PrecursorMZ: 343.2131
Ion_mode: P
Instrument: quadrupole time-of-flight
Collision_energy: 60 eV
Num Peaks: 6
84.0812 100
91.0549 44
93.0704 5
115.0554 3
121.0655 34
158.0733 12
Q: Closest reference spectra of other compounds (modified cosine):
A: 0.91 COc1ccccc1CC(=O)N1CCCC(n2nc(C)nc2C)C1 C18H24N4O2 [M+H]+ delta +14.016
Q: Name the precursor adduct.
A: [M+H]+
Q: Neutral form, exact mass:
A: 342.2056
Q: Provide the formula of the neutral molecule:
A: C19H26N4O2
Q: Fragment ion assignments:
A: 121.0655 C8H9O+; 93.0704 C7H9+; 91.0549 C7H7+; 84.0812 C5H10N+
Q: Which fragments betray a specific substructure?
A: 91.0549 = benzyl/tropylium; 84.0812 = tetrahydropyridinium (piperidine type)
Q: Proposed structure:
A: COc1ccccc1CC(C)CC(=O)N1CCCC(n2cncn2)C1
Q: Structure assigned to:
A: 4-(2-methoxyphenyl)-3-methyl-1-[3-(1H-1,2,4-triazol-1-yl)piperidin-1-yl]butan-1-one
